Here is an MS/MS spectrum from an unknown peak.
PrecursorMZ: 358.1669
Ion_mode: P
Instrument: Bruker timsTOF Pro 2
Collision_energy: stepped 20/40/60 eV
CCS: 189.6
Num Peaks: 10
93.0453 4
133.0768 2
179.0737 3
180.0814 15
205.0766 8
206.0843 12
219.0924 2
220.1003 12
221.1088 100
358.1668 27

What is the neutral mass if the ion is [M+H]+? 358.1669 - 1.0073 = 357.1596 Da.
Against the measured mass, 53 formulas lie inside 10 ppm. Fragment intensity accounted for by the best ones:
C18H20FN5O2 -1.3 ppm, 100%
C21H19N5O +1.9 ppm, 100%
C19H24N3O2P -2.8 ppm, 100%
Parsimony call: C21H19N5O (+1.9 ppm, RDBE 15) beats C18H20FN5O2, which covers the fragments equally but needs more heteroatom kinds.
Product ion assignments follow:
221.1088 C15H13N2+, loss of C6H7N3O
220.1003 C15H12N2+, loss of C6H8N3O
206.0843 C14H10N2+, loss of C7H10N3O
205.0766 C14H9N2+, loss of C7H11N3O
93.0453 C5H5N2+, loss of C16H15N3O
Substructures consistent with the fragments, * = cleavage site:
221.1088 *C(c1ccccc1)c1nc2ccccc2n1C
220.1003 *C(c1ccccc1)c1nc2ccccc2n1C
206.0843 *C(c1ccccc1)c1nc2ccccc2n1*
205.0766 *C(c1ccccc1)c1nc2ccccc2n1*
Annotation: O=C(NC(c1ccccc1)c1nc2ccccc2n1C)c1ccnc(C)n1, C21H19N5O
